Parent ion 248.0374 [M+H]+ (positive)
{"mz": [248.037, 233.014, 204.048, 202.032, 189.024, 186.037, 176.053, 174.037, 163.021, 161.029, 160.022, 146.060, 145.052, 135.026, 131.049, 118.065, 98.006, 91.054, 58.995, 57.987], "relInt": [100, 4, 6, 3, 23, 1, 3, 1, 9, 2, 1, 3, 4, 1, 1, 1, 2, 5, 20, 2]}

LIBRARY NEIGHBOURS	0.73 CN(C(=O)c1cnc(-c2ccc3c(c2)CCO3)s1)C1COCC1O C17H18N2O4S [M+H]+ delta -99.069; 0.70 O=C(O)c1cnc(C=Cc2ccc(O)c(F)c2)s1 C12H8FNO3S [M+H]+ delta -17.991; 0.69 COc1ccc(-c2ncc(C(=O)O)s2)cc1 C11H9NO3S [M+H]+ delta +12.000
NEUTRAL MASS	247.0303
FORMULA	C12H9NO3S
FRAGMENTS	204.048 C11H10NOS+, 189.024 C10H7NOS+, 91.054 C7H7+
GROUPS	carboxylic acid; benzene ring; thiazole
NAME	2-(2,3-dihydro-1-benzofuran-5-yl)-1,3-thiazole-5-carboxylic acid
SMILES	O=C(O)c1cnc(-c2ccc3c(c2)CCO3)s1
INSTRUMENT	Orbitrap ID-X
COLLISION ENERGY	stepped or merged NCE 20/45/60
